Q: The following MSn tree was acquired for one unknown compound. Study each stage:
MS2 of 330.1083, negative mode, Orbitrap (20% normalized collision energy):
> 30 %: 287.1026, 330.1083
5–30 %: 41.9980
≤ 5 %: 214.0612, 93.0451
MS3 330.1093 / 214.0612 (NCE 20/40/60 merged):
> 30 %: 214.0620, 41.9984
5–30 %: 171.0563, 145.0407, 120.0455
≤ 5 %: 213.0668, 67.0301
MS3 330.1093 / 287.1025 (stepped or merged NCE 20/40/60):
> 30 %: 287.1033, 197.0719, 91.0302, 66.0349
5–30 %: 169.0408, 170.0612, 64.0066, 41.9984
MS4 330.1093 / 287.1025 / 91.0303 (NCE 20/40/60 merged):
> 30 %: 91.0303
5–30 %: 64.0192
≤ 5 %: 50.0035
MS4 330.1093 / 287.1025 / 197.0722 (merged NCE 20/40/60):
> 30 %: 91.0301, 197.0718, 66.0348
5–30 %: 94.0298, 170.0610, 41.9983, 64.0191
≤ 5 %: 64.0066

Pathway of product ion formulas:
C16H16N3O5-, minus C5H8O3 gives C11H8N3O2-
C16H16N3O5-, minus CHNO gives C15H15N2O4-, minus C10H12O4 gives C5H3N2-
1. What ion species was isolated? [M-H]-
2. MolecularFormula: C16H17N3O5
3. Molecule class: Pyrimidine nucleosides / Pyrimidine 2-deoxyribonucleosides
4. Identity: N4-Benzoyl-2'-deoxycytidine
5. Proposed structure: O=C(Nc1ccn(C2CC(O)C(CO)O2)c(=O)n1)c1ccccc1
